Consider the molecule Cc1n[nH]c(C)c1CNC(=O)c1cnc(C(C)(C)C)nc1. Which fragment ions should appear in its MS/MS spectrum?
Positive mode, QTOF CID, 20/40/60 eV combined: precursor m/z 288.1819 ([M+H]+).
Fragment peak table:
strong (>30%): 109.077 [C6H9N2+] 288.183 [C15H22N5O+] 180.114 [C9H14N3O+]
medium (5-30%): 165.092 [C8H11N3O+] 97.077 [C5H9N2+] 150.067 [C7H8N3O+]
weak (<5%): 163.087 [C9H11N2O+] 192.114 [C10H14N3O+] 164.083 [C8H10N3O+] 122.061
